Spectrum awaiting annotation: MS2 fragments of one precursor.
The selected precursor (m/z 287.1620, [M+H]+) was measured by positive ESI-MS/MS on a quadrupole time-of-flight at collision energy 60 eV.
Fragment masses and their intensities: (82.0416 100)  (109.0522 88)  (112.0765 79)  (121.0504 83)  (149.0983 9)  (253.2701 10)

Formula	C14H18N6O
Smiles	CC1NC(=O)CCC1Nc1nccn2c(C3CC3)nnc12
